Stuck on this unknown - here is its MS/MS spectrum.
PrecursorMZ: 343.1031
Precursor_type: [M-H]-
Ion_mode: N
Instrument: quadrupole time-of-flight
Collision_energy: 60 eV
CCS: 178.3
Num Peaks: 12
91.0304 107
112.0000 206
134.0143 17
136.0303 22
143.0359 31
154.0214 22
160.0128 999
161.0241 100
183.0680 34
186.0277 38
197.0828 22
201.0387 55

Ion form [M-H]-; neutral M computed as 343.1031 + 1.0073 = 344.1104.
81 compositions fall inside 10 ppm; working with C14H15F3N4O3 (+2.2 ppm; RDBE 8).
Main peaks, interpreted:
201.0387 C7H4F3N4-, loss of C7H10O3
186.0277 C7H3F3N3-, loss of C7H11NO3
183.0680 C10H7N4-, loss of C4H7F3O3
143.0359 C7H3N4-, loss of C7H11F3O3
The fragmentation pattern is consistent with COCC1(C(=O)O)CCN(c2nccn3nc(C(F)(F)F)cc23)C1, formula C14H15F3N4O3.
